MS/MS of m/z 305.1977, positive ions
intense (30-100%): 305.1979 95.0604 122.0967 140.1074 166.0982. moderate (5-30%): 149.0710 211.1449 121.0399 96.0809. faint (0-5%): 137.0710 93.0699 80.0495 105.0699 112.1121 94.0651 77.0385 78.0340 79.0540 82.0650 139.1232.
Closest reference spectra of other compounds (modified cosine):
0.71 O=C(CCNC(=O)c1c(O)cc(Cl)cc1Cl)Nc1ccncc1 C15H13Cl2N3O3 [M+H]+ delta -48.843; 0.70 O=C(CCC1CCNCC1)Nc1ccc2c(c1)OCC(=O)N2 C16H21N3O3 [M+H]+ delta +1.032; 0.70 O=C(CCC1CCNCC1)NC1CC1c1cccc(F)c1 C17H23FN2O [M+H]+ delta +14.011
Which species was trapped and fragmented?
[M+H]+
Neutral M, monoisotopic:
304.1899
Possible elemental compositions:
C16H24N4O2 (+1.6 ppm), C15H29ClN2O2 (-4.4 ppm), C15H28O6 (+6.0 ppm); 12 CHNOPSFCl formulas within 10 ppm
What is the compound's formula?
C16H24N4O2
What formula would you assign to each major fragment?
211.1449 C11H19N2O2+; 166.0982 C8H12N3O+; 149.0710 C8H9N2O+; 140.1074 C8H14NO+; 122.0967 C8H12N+; 121.0399 C6H5N2O+; 96.0809 C6H10N+; 95.0604 C5H7N2+
Ring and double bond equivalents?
7
Canonical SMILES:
O=C(CCC1CCNCC1)NCCC(=O)Nc1cccnc1
Which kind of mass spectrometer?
Bruker timsTOF Pro 2
Collision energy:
20/40/60 eV combined
Collision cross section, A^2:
165.9
